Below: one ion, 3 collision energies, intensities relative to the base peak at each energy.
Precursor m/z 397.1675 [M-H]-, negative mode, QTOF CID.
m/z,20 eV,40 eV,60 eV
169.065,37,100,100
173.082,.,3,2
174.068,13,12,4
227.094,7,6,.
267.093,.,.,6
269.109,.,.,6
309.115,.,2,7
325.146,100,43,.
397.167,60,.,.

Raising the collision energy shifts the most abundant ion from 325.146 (C21H17N4-) to 169.065 (C12H9O-).
FRAGMENTS	325.146 C21H17N4-; 169.065 C12H9O-
FORMULA	C24H22N4O2
SMILES	CC(Oc1ccc(-c2ccccc2)cc1)C(=O)Nc1cccc(-c2nncn2C)c1
